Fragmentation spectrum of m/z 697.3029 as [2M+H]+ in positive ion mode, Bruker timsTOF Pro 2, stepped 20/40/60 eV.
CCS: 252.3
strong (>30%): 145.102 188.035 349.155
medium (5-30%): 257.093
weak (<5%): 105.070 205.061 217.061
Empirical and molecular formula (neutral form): C21H20N2O3. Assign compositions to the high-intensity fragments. 349.155 C21H21N2O3+; 257.093 C14H13N2O3+; 188.035 C10H6NO3+; 145.102 C11H13+. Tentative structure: Cc1ccc(C2CCCN2C(=O)c2ccc3c(c2)C(=O)N(C)C3=O)cc1.
